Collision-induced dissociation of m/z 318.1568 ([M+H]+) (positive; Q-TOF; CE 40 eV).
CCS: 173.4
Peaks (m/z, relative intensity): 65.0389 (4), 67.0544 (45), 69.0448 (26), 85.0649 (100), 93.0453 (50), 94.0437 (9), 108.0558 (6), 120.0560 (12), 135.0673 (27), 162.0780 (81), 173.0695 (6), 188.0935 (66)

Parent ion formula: C15H20N5O3+. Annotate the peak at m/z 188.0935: C9H10N5+. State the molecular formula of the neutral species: C15H19N5O3. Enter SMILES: CC(OCC1CCCO1)C(=O)Nc1cncnc1-n1cccn1.
